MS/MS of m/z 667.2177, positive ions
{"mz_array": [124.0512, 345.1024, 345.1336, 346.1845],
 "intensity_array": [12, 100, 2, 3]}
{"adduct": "[2M+Na]+", "formula": "C19H18N2OS", "rdbe": "12", "instrument": "Bruker timsTOF Pro 2", "collision_energy": "60 eV", "ccs": "245.7"}
